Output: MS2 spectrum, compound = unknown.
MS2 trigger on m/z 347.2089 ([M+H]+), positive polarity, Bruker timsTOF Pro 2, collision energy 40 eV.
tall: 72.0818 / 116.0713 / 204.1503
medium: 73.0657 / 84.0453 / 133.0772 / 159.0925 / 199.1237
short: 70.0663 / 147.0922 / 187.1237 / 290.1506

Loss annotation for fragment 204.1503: C6H9NO3. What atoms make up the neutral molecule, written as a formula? C18H26N4O3. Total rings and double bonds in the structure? 8. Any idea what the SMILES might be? COC(=O)NC(C)(C)C(=O)Nc1ccc2c(ccn2CCN(C)C)c1.
